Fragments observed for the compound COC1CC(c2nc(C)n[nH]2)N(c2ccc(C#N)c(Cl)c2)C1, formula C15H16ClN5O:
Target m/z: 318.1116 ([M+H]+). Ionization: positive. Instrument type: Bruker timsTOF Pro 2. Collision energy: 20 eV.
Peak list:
110.072 [31] <C5H8N3+>
134.072 [17]
177.022 [32] <C9H6ClN2+>
203.038 [22] <C11H8ClN2+>
209.048 [29] <C10H10ClN2O+>
235.064 [75] <C12H12ClN2O+>
286.086 [100] <C14H13ClN5+>
318.113 [91] <C15H17ClN5O+>
